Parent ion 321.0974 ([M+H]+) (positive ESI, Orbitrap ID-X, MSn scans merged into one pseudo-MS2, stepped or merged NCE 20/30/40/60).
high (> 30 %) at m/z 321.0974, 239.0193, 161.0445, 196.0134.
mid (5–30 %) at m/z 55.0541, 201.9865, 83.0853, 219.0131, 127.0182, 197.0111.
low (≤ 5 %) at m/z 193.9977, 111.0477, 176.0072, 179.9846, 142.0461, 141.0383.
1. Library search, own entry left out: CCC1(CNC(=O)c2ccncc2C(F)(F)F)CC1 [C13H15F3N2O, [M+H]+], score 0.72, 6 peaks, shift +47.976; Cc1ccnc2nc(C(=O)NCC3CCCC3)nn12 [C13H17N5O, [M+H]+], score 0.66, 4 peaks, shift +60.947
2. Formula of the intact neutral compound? C14H16ClF3N2O
3. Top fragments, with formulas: 239.0193 C8H7ClF3N2O+, 196.0134 C7H6ClF3N+, 161.0445 C7H6F3N+
4. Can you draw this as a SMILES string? O=C(Nc1ccc(Cl)c(C(F)(F)F)c1)NC1CCCCC1
